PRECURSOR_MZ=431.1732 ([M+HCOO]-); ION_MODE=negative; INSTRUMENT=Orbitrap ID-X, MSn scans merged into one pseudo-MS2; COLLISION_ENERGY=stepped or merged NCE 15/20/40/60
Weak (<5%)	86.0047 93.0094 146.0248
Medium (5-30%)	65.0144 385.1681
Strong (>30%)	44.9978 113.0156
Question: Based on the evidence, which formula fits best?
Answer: C20H23FN4O3
Question: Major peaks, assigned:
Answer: 385.1681 C20H22FN4O3-; 113.0156 C4H2FN2O-; 65.0144 C3HN2-
Question: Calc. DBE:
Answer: 11
Question: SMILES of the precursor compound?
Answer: c1c(NC(=O)N2CC3CCCC3(COc3ncc(F)cn3)C2)cccc1OC
